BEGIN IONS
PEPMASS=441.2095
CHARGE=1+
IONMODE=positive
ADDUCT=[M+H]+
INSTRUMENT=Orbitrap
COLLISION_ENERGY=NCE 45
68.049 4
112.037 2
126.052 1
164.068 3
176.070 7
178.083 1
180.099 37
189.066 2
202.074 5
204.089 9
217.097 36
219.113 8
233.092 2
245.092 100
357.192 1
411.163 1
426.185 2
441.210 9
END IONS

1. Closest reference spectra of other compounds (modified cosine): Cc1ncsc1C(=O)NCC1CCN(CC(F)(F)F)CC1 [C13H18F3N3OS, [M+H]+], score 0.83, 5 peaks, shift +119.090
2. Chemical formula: C21H27F3N4O3
3. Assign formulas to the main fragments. 245.092 C13H13N2O3+; 219.113 C12H15N2O2+; 217.097 C12H13N2O2+; 204.089 C11H12N2O2+; 202.074 C11H10N2O2+; 180.099 C8H13F3N+; 164.068 C7H9F3N+; 68.049 C4H6N+
4. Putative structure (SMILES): COc1ccc(OC)c(-c2cc(C(=O)NCC3CCN(CC(F)(F)F)CC3)n(C)n2)c1
